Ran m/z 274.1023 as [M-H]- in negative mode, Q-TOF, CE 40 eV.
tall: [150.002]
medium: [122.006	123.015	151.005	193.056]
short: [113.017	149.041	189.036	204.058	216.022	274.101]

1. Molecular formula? C14H17N3OS
2. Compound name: 2-methyl-N-{4-[(1-methyl-1H-imidazol-2-yl)sulfanyl]phenyl}propanamide
3. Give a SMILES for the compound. CC(C)C(=O)Nc1ccc(Sc2nccn2C)cc1
